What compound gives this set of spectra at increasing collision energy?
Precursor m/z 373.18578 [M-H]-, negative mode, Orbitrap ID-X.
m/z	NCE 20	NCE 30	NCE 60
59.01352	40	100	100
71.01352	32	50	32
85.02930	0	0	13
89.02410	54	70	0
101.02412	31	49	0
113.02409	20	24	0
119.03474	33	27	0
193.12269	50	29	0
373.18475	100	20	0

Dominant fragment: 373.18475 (C18H29O8-) at low energy, 59.01352 (C2H3O2-) at high energy.
FRAGMENTS	193.12269 C12H17O2-, 119.03474 C4H7O4-, 113.02409 C5H5O3-, 101.02412 C4H5O3-, 89.02410 C3H5O3-, 85.02930 C4H5O2-, 71.01352 C3H3O2-, 59.01352 C2H3O2-
FORMULA	C18H30O8
CLASS	Fatty Acyls / Fatty acyl glycosides
SMILES	CCC=CCC1C(CC(=O)O)CCC1OC1OC(CO)C(O)C(O)C1O
